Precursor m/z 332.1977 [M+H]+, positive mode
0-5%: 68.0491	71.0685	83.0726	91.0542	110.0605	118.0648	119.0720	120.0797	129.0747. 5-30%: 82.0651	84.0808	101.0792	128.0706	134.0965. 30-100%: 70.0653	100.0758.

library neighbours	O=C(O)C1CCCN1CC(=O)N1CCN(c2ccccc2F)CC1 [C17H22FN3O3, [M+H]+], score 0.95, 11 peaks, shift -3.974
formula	C18H25N3O3
smiles	C1CCC(C(=O)O)N1CC(=O)N1CCN(c2cccc(C)c2)CC1
instrument	Bruker timsTOF Pro 2
collision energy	60 eV
ccs	186.5
